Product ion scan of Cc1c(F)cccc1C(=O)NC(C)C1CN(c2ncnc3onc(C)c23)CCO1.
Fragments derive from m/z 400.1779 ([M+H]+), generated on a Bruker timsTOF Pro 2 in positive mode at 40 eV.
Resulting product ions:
mass/charge: 109.046 136.053 137.041 148.051 150.068 162.067 177.078 188.083 204.077 206.093 247.119
height: 22 3 100 3 3 5 8 2 8 2 3
